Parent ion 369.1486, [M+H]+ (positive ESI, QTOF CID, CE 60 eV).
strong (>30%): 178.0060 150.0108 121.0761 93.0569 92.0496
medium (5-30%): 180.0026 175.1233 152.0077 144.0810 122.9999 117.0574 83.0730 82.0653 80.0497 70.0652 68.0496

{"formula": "C20H21ClN4O", "name": "3-chloro-N-{1-[(pyridin-2-yl)methyl]piperidin-4-yl}-1H-indole-2-carboxamide", "smiles": "N(C(=O)c1[nH]c2ccccc2c1Cl)C1CCN(Cc2ccccn2)CC1"}
